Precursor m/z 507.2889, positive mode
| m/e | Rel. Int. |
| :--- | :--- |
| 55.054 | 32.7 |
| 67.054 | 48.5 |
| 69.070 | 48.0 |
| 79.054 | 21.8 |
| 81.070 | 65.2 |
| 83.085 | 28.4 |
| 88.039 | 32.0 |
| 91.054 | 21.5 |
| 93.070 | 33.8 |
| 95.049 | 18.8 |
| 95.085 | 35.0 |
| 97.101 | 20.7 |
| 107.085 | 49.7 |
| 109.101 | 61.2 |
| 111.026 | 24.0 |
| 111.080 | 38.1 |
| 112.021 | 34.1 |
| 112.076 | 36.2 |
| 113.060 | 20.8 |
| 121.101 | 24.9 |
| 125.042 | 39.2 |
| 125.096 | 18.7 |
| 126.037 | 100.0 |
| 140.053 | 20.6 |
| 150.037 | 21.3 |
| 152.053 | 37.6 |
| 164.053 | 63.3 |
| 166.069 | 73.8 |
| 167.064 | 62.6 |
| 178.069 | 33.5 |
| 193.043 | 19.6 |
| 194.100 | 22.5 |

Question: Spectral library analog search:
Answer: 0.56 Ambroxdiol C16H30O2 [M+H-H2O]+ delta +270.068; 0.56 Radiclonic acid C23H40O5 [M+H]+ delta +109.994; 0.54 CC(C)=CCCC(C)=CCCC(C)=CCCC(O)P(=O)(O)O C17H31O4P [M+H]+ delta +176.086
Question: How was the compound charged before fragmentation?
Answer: [M+H]+
Question: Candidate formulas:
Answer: C27H42N2O5S (+0.4 ppm), C29H44Cl2N2O (-2.9 ppm), C22H43ClF4N4S (-3.3 ppm), C23H35F5N6O (+4.7 ppm); 90 CHNOPSFCl formulas within 5 ppm
Question: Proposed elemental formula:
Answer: C27H42N2O5S
Question: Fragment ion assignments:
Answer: 140.053 C7H10NS+; 126.037 C6H8NS+
Question: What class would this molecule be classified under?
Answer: Epothilones and analogues
Question: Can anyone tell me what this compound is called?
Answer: Ixabepilone
Question: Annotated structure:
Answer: CC1CCCC2(C)OC2CC(C(C)=Cc2csc(C)n2)NC(=O)CC(O)C(C)(C)C(=O)C(C)C1O
Question: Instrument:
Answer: Orbitrap ID-X
Question: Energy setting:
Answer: NCE 60
